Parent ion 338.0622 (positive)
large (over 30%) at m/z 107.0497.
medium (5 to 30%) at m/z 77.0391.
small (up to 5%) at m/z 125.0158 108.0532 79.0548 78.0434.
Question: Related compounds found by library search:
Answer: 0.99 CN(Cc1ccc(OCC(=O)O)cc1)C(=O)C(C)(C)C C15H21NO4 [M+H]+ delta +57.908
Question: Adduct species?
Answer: [M+H]+
Question: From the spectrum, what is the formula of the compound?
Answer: C16H16ClNO3S
Question: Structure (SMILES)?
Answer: CS(=O)(=O)c1ccc(CNC(=O)Cc2ccc(Cl)cc2)cc1
Question: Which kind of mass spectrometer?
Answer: Bruker timsTOF Pro 2
Question: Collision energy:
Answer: 60 eV
Question: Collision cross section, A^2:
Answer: 188.3
